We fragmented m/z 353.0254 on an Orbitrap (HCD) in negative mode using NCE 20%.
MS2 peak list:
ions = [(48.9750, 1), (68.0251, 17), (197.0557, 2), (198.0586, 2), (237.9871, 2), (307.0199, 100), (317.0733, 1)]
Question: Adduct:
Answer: [M+HCOO]-
Question: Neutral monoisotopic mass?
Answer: 308.0273
Question: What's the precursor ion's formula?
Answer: C13H14BrN4O3-
Question: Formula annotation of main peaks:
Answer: 307.0199 C12H12BrN4O-; 68.0251 C2H2N3-
Question: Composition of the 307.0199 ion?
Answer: C12H12BrN4O-
Question: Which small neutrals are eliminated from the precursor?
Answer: CH2O2 (formic acid from the adduct) to 307.0199
Question: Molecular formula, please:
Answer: C12H13BrN4O
Question: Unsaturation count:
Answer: 8
Question: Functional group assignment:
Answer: amide, benzene ring, aryl bromide
Question: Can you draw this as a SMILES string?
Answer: CC(CC(=O)Nc1ccc(Br)cc1)n1cncn1
Question: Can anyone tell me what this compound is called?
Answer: N-(4-bromophenyl)-3-(1H-1,2,4-triazol-1-yl)butanamide
